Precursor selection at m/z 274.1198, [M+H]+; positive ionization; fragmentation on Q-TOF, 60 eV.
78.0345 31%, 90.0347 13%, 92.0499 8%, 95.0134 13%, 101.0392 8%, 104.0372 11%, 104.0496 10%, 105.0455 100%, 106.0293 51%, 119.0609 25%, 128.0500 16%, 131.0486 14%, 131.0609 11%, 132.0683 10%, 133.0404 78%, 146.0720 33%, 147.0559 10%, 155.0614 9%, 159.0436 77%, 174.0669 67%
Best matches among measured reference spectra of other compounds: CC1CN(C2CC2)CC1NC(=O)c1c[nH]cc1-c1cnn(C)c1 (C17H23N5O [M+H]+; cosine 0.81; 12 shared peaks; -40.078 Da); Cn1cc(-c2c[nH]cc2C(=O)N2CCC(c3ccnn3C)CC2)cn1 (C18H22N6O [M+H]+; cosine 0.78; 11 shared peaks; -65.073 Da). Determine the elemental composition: C14H15N3O3. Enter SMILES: COC(=O)C1(C(=O)Nc2ccc3c(C)n[nH]c3c2)CC1.
